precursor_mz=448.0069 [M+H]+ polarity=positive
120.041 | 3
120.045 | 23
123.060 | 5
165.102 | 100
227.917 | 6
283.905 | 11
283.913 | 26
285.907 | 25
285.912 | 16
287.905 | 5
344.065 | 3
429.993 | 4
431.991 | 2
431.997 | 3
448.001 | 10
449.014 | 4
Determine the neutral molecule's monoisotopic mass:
446.9985
Chemical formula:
C19H15BrClN3O3
Which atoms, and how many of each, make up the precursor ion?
C19H16BrClN3O3+
Assign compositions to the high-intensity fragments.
283.913 C10H4BrClNO2+; 165.102 C9H13N2O+; 120.045 C7H6NO+
Moieties:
amide, benzene ring, pyridine, aryl chloride, aryl bromide
Annotation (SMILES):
CCNC(=O)c1ccc(NC(=O)c2c[nH]c3c(Cl)cc(Br)cc3c2=O)cc1
So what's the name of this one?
6-bromo-8-chloro-N-[4-(ethylcarbamoyl)phenyl]-4-oxo-1,4-dihydroquinoline-3-carboxamide
Which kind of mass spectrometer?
Bruker timsTOF Pro 2
CE:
stepped 20/40 eV
CCS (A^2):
204.8
